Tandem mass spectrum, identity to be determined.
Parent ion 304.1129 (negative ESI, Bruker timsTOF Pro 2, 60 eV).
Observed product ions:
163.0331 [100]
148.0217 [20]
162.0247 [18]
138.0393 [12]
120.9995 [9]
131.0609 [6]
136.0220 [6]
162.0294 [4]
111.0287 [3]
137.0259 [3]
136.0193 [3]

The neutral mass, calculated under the [M-H]- assumption, is 304.1129 + 1.0073 = 305.1202 Da.
Accurate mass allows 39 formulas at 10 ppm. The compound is C15H19N3O2S (+1.2 ppm, 8 rings plus double bonds).
Formulas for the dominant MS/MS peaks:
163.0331 C8H7N2S-, loss of C7H11NO2
162.0247 C8H6N2S-, loss of C7H12NO2
148.0217 C8H6NS-, loss of C7H12N2O2
136.0220 C7H6NS-, loss of C8H12N2O2
Fragmentation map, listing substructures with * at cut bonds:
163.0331 *Nc1nc2c(C)cccc2s1
162.0247 *Nc1nc2c(C)cccc2s1
148.0217 *c1nc2c(C)cccc2s1
136.0220 *c1nc2c(*)cccc2s1
It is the C15H19N3O2S compound drawn as CC(=O)NC(C(=O)Nc1nc2c(C)cccc2s1)C(C)C.
